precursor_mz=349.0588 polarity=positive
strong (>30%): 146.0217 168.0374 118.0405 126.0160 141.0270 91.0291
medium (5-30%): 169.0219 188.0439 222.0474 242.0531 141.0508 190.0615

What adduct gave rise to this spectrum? [M+H]+. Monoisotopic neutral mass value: 348.0504. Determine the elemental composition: C12H11F3N4O3S. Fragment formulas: 222.0474 C10H6F2N3O+; 188.0439 C7H5F3N3+; 146.0217 C6H3F3N+; 118.0405 C6H4N3+; 91.0291 C5H3N2+. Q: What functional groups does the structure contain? sulfonamide, pyridine, trifluoromethyl. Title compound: 2-methyl-5-{3-[6-(trifluoromethyl)pyridin-2-yl]-1,2,4-oxadiazol-5-yl}-1lambda6,2-thiazolidine-1,1-dione. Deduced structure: C1CN(C)S(=O)(=O)C1c1nc(-c2cccc(C(F)(F)F)n2)no1. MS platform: Bruker timsTOF Pro 2. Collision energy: 60 eV. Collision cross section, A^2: 170.8.
